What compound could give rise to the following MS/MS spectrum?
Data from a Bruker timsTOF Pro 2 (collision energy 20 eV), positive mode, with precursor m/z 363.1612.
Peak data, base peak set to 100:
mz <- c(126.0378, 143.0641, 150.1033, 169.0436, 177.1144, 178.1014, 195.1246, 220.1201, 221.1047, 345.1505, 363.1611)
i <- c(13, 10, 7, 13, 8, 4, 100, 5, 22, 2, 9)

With [M+H]+ as the ion type, we get M = 363.1612 - 1.0073 = 362.1539.
Elemental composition C16H22N6O2S (+3.9 ppm, RDBE 9), picked from 81 formulas within 10 ppm.
Which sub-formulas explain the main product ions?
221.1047 C10H13N4O2+, loss of C6H10N2S
195.1246 C9H15N4O+, loss of C7H8N2OS
177.1144 C9H13N4+, loss of C7H10N2O2S
169.0436 C7H9N2OS+, loss of C9H14N4O
150.1033 C8H12N3+, loss of C8H11N3O2S
143.0641 C6H11N2S+, loss of C10H12N4O2
126.0378 C6H8NS+, loss of C10H15N5O2
Here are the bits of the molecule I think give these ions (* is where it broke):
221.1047 *C(=O)NC1CCCN(c2ccn(C)n2)C1=O
195.1246 *NC1CCCN(c2ccn(C)n2)C1=O
169.0436 *C(=O)NC(C)c1nc(C)cs1
143.0641 *NC(C)c1nc(C)cs1
Pretty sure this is Cc1csc(C(C)NC(=O)NC2CCCN(c3ccn(C)n3)C2=O)n1 - formula checks out as C16H22N6O2S.
Caveat: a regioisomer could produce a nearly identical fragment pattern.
